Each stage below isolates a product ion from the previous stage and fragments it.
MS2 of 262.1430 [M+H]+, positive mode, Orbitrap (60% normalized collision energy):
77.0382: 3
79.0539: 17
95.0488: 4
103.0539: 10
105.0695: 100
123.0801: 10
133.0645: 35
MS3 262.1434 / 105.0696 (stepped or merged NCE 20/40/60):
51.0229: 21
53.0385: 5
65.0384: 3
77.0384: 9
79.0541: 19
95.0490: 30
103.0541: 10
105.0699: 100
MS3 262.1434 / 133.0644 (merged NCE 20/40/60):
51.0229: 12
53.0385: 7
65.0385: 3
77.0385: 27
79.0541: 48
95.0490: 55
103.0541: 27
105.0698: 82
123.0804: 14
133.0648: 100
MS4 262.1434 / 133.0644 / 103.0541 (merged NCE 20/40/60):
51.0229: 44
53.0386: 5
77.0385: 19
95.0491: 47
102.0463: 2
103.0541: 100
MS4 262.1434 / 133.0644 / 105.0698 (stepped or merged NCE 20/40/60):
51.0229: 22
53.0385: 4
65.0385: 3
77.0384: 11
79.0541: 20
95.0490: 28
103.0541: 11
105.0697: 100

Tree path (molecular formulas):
C15H20NO3+, minus C7H11NO3 gives C8H9+
C15H20NO3+, minus C6H11NO2 gives C9H9O+, minus CH2O gives C8H7+
C15H20NO3+, minus C6H11NO2 gives C9H9O+, minus CO gives C8H9+
Q: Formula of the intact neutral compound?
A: C15H19NO3
Q: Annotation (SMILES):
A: Cc1cccc(C(=O)N2CCCCC2C(=O)O)c1C
Q: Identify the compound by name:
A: 1-(2,3-DIMETHYLBENZOYL)PIPERIDINE-2-CARBOXYLIC ACID
